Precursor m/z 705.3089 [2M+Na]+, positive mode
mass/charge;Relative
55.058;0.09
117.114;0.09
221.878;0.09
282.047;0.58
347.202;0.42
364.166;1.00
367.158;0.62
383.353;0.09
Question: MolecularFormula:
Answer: C16H19N7O2
Question: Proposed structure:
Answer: Cc1nnc(C2CN(Cc3nnnn3-c3ccccc3)CC(C)O2)o1
Question: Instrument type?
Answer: Bruker timsTOF Pro 2
Question: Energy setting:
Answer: 40 eV
Question: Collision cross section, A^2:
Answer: 248.1
